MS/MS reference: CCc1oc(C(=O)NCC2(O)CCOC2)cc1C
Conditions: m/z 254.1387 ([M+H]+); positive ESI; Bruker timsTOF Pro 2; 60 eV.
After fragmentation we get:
mass 66.047; relInt 3.9; ion C5H6+ | mass 67.043; relInt 2.1; ion C4H5N+ |
mass 77.040; relInt 14.1; ion C6H5+ | mass 79.055; relInt 34.2; ion C6H7+ |
mass 81.071; relInt 36.3; ion C6H9+ | mass 83.050; relInt 15.1; ion C5H7O+ |
mass 94.042; relInt 15.6; ion C6H6O+ | mass 122.036; relInt 6.1; ion C7H6O2+ |
mass 137.060; relInt 100.0; ion C8H9O2+
Collision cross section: 160.4
